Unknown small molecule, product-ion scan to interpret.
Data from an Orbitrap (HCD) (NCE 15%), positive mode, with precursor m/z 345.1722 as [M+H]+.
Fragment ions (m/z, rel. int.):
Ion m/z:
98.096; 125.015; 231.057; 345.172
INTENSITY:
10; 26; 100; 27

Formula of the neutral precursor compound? C20H25ClN2O
Suggested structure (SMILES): Clc1ccccc1COc1ccc(CNCC2CCNCC2)cc1
